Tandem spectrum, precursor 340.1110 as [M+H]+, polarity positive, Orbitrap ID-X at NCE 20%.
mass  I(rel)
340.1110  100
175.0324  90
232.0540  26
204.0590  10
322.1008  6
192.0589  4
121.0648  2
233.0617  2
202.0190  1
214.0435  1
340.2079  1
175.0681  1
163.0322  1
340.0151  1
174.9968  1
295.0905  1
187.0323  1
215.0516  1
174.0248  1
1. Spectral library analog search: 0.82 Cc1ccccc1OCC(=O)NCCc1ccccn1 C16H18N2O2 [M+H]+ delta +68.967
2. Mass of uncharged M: 339.1041
3. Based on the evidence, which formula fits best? C18H17N3O2S
4. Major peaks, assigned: 232.0540 C11H10N3OS+; 204.0590 C10H10N3S+; 175.0324 C9H7N2S+
5. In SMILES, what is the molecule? Cc1ccccc1OCC(=O)NCc1nccnc1-c1ccsc1
